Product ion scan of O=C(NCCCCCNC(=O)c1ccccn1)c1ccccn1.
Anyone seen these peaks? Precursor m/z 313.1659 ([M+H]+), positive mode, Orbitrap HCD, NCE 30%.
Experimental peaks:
w, ≤ 5 %: 86.096. m, 5–30 %: 69.070 123.055 124.039 173.107 313.166. s, > 30 %: 135.055 191.118.
